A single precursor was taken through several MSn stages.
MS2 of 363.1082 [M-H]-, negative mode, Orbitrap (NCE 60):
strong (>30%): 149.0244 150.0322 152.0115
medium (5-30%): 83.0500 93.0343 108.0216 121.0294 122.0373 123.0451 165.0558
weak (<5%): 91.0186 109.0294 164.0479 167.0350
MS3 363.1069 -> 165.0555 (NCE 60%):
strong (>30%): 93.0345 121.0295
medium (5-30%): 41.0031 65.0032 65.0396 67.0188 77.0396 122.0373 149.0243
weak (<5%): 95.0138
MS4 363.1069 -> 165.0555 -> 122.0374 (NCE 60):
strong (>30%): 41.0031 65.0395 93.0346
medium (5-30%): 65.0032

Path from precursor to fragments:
C18H19O8- -(C9H10O5)-> C9H9O3- -(C2H3O)-> C7H6O2-
Question: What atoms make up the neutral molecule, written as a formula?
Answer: C18H20O8
Question: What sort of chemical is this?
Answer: Benzenoids > Benzene and substituted derivatives > Diphenylethers
Question: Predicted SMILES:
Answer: COc1cc(C(=O)O)ccc1Oc1ccc(C(O)C(O)CO)cc1OC
